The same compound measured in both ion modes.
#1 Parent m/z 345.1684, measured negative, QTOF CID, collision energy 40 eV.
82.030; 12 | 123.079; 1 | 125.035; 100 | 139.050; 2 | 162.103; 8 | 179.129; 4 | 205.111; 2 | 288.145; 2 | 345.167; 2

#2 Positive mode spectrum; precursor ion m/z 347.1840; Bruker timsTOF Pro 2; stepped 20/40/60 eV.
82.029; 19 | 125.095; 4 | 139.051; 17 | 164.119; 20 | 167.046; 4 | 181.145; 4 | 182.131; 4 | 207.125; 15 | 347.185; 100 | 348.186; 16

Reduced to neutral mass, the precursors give 346.1757 from 345.1684 as [M-H]-; 346.1767 from 347.1840 as [M+H]+.
{"formula": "C16H22N6O3", "fragments": "from the [M+H]+ precursor, 207.125 C10H15N4O+; 181.145 C9H17N4+; 164.119 C9H14N3+; 139.051 C6H7N2O2+; 82.029 C4H4NO+", "smiles": "CC(C)c1nnc2n1CC(NC(=O)Cn1ccc(=O)n(C)c1=O)CC2"}
